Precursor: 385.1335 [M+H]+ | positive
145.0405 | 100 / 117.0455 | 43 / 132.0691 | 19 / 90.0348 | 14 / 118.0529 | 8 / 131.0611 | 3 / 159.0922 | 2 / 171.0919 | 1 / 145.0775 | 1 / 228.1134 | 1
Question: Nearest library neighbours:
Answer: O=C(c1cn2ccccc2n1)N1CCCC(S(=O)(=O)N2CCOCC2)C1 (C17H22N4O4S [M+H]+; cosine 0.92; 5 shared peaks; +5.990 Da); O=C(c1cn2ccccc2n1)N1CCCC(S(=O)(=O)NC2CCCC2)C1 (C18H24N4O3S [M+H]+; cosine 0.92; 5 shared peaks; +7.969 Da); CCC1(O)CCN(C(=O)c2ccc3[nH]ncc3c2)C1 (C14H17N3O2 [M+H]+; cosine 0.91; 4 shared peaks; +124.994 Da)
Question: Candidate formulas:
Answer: C19H20N4O3S (+1.6 ppm), C13H22F2N4O5S (-4.4 ppm), C12H23F3O10 (+4.9 ppm), C15H16N10OS (+8.6 ppm); 132 CHNOPSFCl formulas within 10 ppm
Question: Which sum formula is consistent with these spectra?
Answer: C19H20N4O3S
Question: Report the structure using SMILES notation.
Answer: C1CCC(S(=O)(=O)Nc2ccccc2)CN1C(=O)c1cn2ccccc2n1
Question: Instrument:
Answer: Bruker timsTOF Pro 2
Question: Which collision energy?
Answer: 60 eV
Question: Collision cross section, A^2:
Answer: 187.7
